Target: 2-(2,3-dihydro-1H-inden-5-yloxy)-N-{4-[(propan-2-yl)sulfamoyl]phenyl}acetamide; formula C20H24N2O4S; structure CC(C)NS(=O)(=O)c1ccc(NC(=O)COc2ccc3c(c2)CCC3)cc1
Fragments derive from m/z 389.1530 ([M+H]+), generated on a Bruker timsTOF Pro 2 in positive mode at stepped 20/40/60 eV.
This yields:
{"mz_values": [133.0654, 147.0812, 330.0800, 347.1066, 117.0704, 105.0703, 115.0546, 104.0497], "intensity_values": [100, 83, 79, 67, 47, 33, 29, 29], "ann": ["C9H9O+", "C10H11O+", "C17H16NO4S+", "C17H19N2O4S+", "C9H9+", "C8H9+", "C9H7+", "C7H6N+"]}
Ion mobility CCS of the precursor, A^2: 207.0
